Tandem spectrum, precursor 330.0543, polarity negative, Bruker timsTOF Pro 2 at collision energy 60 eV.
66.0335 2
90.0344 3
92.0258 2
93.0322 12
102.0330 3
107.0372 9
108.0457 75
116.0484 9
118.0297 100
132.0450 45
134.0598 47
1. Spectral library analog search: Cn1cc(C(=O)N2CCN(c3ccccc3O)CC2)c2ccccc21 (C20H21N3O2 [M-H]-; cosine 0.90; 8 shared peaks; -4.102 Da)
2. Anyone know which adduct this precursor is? [M-H]-
3. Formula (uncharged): C17H14ClNO4
4. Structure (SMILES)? O=C(O)C1CN(C(=O)Cc2ccccc2Cl)c2ccccc2O1
